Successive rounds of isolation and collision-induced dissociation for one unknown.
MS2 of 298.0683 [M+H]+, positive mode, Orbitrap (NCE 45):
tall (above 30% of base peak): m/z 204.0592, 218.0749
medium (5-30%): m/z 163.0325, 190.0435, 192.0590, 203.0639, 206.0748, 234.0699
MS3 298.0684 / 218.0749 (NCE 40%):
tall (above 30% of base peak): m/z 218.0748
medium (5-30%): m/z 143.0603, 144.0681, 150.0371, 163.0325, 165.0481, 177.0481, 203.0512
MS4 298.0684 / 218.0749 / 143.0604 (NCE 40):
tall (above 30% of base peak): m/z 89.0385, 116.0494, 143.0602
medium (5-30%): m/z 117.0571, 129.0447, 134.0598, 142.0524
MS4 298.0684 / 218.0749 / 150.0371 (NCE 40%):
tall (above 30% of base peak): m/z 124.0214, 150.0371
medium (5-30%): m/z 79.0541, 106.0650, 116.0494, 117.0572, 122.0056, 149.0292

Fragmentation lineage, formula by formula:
C12H16N3O2S2+, minus CH4O2S gives C11H12N3S+
1. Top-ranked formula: C12H15N3O2S2
2. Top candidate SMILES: Cc1nc(N2CC(S(C)(=O)=O)C2)c2c(C)csc2n1
